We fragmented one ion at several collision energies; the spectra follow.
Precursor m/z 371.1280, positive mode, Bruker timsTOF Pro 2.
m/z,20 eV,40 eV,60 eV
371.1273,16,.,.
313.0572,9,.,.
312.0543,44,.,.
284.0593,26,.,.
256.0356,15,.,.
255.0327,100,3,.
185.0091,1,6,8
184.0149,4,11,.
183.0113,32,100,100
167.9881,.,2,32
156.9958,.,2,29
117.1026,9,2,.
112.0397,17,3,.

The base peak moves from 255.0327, C11H11O5S+, at the lowest energy to 183.0113, C8H7O3S+, at the highest.
Question: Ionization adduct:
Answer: [M+H]+
Question: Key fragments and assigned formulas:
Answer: 312.0543 C13H14NO6S+, 284.0593 C12H14NO5S+, 255.0327 C11H11O5S+, 183.0113 C8H7O3S+, 156.9958 C6H5O3S+, 112.0397 C5H6NO2+
Question: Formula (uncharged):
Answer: C16H22N2O6S
Question: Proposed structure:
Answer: CC(C)NC(=O)CNC(=O)CCS(=O)(=O)c1ccc2c(c1)OCCO2
